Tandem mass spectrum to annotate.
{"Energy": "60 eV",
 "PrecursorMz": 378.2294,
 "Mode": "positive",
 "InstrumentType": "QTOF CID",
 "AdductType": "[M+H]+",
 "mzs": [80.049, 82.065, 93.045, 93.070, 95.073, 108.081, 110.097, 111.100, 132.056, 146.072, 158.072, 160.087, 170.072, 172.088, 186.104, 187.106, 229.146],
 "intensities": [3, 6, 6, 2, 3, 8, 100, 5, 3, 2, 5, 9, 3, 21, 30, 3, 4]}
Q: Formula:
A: C22H27N5O
Q: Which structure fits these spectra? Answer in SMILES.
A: Cc1cc(C)cc(NC(=O)C(C)N2CCC(c3nnc4ccccn34)CC2)c1
